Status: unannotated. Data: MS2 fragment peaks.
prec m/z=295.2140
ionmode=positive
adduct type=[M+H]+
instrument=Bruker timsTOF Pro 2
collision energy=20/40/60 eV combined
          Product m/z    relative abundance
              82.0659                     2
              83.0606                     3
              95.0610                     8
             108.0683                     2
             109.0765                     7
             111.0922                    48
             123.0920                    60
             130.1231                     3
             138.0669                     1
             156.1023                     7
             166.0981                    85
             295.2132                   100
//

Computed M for [M+H]+: 295.2140 - 1.0073 = 294.2067
The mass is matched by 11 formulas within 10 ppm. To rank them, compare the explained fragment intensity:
C15H26N4O2 +3.9 ppm, 100%
C20H26N2 -9.8 ppm, 58%
C10H27ClN8 +6.8 ppm, 38%
C8H26N10S +1.6 ppm, 26%
Result: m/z 166.0981 explained (C8H12N3O+, C15H26N4O2); not explained (C20H26N2).
Fragment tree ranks C15H26N4O2 first (+3.9 ppm, RDBE 5).
Main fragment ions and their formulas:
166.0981 C8H12N3O+, loss of C7H15NO
123.0920 C7H11N2+, loss of C8H16N2O2
111.0922 C6H11N2+, loss of C9H16N2O2
109.0765 C6H9N2+, loss of C9H18N2O2
95.0610 C5H7N2+, loss of C10H20N2O2
Correct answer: CCc1nn(C)cc1CNC(=O)N1CCOC(C)(CC)C1 with formula C15H26N4O2
